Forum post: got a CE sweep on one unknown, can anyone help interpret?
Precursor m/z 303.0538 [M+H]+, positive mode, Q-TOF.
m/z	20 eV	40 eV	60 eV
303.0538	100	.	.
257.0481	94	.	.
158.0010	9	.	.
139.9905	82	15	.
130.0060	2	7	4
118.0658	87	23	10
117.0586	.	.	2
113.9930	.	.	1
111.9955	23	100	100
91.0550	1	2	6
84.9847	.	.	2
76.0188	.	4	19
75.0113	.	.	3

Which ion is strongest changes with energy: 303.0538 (C15H12ClN2O3+) at the low end, 111.9955 (C5H3ClN+) at the high end.
Q: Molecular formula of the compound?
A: C15H11ClN2O3
Q: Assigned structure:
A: O=C(O)C1CN(C(=O)c2ccc(Cl)cn2)c2ccccc21
